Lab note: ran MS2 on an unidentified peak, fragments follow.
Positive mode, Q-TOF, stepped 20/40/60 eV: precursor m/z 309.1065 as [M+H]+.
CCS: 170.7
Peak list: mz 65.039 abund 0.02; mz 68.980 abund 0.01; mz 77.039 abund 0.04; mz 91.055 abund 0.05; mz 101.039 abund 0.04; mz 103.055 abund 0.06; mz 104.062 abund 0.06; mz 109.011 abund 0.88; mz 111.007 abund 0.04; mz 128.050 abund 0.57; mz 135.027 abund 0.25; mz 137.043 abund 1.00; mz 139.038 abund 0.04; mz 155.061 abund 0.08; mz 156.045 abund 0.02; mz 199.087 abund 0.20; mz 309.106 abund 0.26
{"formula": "C18H16N2OS", "smiles": "O=C(NCCSc1ccccc1)c1ccc2ccccc2n1"}
